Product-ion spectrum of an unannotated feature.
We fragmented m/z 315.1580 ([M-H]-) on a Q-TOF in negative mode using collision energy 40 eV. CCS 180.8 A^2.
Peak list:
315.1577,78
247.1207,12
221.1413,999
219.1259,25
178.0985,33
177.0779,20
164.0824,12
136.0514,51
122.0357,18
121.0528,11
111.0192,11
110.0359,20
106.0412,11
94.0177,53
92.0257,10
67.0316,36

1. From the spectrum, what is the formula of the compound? C15H20N6O2
2. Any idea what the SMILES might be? CCCC1CN(C(=O)c2cn[nH]c2)CCN1C(=O)c1cn[nH]c1
